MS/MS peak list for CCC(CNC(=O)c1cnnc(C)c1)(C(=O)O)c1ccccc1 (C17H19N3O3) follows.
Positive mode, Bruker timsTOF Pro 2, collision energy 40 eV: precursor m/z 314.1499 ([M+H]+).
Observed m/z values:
major: [94.0532 [C5H6N2+]; 150.0668 [C7H8N3O+]]
moderate: [122.0480 [C6H6N2O+]; 138.0666 [C6H8N3O+]]
minor: [139.0506; 121.0405 [C6H5N2O+]; 91.0551 [C7H7+]]
CCS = 176.4
